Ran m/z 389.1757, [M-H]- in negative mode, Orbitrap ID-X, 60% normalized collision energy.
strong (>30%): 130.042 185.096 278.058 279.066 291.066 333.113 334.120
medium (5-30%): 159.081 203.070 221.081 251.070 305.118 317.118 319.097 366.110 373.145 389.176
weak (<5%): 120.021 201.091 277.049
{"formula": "C25H26O4", "smiles": "CC(C)=CCc1cc(-c2cc(=O)c3cc(CC=C(C)C)c(O)cc3o2)ccc1O", "name": "Licoflavone B", "main_genus": "Glycyrrhiza"}
